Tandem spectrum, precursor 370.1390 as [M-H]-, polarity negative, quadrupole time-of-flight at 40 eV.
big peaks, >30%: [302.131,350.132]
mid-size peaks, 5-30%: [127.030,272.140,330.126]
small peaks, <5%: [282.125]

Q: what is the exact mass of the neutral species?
371.1457
Which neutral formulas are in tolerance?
C17H20F3N3O3 (+1.6 ppm), C13H27Cl2N5O3 (-7.6 ppm), C16H26N3O3PS (+8.2 ppm); 83 CHNOPSFCl formulas within 10 ppm
Give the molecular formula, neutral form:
C17H20F3N3O3
Which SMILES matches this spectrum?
CCN(CC1CCOC1)C(=O)c1ccc2c(c1)[nH]c(=O)n2CC(F)(F)F
What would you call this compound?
N-ethyl-2-oxo-N-[(oxolan-3-yl)methyl]-1-(2,2,2-trifluoroethyl)-2,3-dihydro-1H-1,3-benzodiazole-5-carboxamide
